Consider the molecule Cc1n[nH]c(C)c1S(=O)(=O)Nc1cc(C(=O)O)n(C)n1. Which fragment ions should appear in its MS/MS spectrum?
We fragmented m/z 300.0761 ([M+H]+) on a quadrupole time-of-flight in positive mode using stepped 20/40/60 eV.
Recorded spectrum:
(95.061,16) <C5H7N2+>
(97.077,69) <C5H9N2+>
(98.024,13)
(110.036,3) <C4H4N3O+>
(124.051,3) <C5H6N3O+>
(140.046,56) <C5H6N3O2+>
(142.062,15) <C5H8N3O2+>
(152.046,19)
(159.023,21) <C5H7N2O2S+>
(188.013,2) <C5H6N3O3S+>
(204.008,12) <C5H6N3O4S+>
(234.099,48)
(282.066,2) <C10H12N5O3S+>
(300.076,100) <C10H14N5O4S+>
